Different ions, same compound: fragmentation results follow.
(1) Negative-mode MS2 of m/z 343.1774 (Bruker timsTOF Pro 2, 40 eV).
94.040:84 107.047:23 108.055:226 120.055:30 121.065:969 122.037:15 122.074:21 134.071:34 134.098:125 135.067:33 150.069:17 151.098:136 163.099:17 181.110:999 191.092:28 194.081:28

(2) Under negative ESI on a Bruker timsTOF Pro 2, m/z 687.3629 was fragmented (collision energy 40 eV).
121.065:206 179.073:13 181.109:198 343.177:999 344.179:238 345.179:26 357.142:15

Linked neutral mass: 344.1847 from 343.1774 as [M-H]-; 344.1851 from 687.3629 as [2M-H]-
Q: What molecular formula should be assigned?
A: C18H24N4O3
Q: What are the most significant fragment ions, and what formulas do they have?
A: from the [2M-H]- precursor, 343.177 C18H23N4O3-; 181.109 C8H13N4O-; 121.065 C8H9O-
Q: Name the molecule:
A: 2-(2,6-dimethylphenoxy)-N-methyl-N-{[(2S,3S)-3-(1H-1,2,4-triazol-5-yl)oxolan-2-yl]methyl}acetamide
Q: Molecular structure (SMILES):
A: C1COC(CN(C)C(=O)COc2c(C)cccc2C)C1c1ncn[nH]1
